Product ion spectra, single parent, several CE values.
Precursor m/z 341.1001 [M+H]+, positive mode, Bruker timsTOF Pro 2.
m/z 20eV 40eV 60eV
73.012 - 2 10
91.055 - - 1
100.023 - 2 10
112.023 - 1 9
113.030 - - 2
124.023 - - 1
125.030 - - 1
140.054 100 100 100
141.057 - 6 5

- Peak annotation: 140.054 C7H10NS+; 100.023 C4H6NS+
- Molecular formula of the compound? C15H20N2O3S2
- Tentative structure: COc1ccc(C)cc1S(=O)(=O)NC(C)(C)c1nc(C)cs1
